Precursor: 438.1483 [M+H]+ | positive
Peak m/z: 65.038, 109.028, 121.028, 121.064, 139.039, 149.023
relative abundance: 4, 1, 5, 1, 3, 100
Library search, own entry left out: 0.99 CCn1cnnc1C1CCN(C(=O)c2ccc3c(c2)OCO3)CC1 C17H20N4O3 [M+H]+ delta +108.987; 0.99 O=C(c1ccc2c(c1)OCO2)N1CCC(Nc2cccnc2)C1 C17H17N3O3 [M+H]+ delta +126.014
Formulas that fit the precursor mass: C23H23N3O4S (+0.2 ppm), C18H24ClN7O2S (+2.2 ppm), C12H25F2N5O8S (+4.2 ppm); 104 CHNOPSFCl formulas within 5 ppm
Which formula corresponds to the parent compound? C23H23N3O4S
Main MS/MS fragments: 149.023 C8H5O3+, 121.028 C7H5O2+, 65.038 C5H5+
Anyone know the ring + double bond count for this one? 14
Structure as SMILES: C1Oc2ccc(C(=O)N3CCC(c4nnc(Cc5ccc(OC)cc5)s4)CC3)cc2O1
MS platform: Orbitrap ID-X
CE: NCE 60%
